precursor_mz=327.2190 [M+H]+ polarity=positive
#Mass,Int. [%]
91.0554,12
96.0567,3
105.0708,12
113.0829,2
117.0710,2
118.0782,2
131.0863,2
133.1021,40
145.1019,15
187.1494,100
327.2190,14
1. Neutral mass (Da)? 326.2107
2. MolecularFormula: C19H26N4O
3. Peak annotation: 187.1494 C14H19+; 145.1019 C11H13+; 133.1021 C10H13+
4. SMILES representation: CC(C)c1ccc(C2(C(=O)NC(C)c3nc[nH]n3)CCCC2)cc1
5. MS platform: Bruker timsTOF Pro 2
6. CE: stepped 20/40/60 eV
7. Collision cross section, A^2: 185.8
